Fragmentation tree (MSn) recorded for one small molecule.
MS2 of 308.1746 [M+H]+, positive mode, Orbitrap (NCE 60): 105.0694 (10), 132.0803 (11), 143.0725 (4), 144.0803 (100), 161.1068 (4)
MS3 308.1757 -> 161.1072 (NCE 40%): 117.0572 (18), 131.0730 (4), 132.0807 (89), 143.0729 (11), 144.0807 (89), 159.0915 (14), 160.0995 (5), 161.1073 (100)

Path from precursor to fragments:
C19H22N3O+ -(C9H9NO)-> C10H13N2+
FORMULA: C19H21N3O
SMILES: CC(NC(=O)N1CCC2Cc3ncccc3C21)c1ccccc1
